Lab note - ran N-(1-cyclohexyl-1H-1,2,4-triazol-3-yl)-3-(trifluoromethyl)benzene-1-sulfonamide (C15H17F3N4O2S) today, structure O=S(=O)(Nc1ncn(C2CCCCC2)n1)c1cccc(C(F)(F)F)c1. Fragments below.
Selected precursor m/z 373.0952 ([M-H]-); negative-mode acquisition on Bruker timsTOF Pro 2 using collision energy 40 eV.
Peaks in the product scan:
mass = [145.0272, 161.0220, 208.9894, 225.0394, 226.0476, 262.9987, 289.0015, 290.0093, 291.0173, 373.0957]
rel_int = [63, 4, 100, 11, 49, 2, 10, 11, 31, 49]
assignment = ["C7H4F3-", "", "C7H4F3O2S-", "", "", "", "C9H4F3N4O2S-", "", "C9H6F3N4O2S-", "C15H16F3N4O2S-"]
